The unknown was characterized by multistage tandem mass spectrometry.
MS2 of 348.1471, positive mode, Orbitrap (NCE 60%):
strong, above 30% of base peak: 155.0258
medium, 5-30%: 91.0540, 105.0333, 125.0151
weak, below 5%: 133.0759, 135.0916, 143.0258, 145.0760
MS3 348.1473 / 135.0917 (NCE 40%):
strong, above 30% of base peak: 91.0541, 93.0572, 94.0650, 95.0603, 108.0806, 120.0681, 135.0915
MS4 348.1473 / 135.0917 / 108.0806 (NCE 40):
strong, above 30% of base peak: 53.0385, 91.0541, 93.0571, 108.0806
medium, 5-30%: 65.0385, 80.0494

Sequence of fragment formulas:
C18H23ClN3O2+, minus C10H12ClNO2 gives C8H11N2+, minus CHN gives C7H10N+
ADDUCT	[M+H]+
FORMULA	C18H22ClN3O2
SMILES	c1ccc(OC)c(Cl)c1Cn1cnc2c1CCNC21CCOCC1
